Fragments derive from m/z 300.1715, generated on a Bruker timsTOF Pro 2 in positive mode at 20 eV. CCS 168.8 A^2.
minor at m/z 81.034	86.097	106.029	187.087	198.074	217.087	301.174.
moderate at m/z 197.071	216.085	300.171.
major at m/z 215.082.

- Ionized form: [M+H]+
- What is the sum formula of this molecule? C17H21N3O2
- 2D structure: c1cccc(C(=O)NCC(c2ccco2)N2CCCCC2)n1
